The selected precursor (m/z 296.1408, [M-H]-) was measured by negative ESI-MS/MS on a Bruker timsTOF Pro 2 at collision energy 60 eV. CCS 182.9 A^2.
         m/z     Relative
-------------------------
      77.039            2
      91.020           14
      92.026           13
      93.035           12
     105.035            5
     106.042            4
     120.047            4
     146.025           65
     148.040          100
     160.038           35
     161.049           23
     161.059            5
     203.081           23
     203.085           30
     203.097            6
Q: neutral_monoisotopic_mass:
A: 297.1477
Q: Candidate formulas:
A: C17H19N3O2 (+1.2 ppm), C16H24ClNO2 (-5.0 ppm), C12H25FNO4P (-8.2 ppm), C15H18F3N3 (+9.4 ppm); 22 CHNOPSFCl formulas within 10 ppm
Q: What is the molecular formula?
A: C17H19N3O2
Q: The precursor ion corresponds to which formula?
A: C17H18N3O2-
Q: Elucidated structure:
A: O=C(c1cccc(O)c1)N1CCN(Cc2ccncc2)CC1
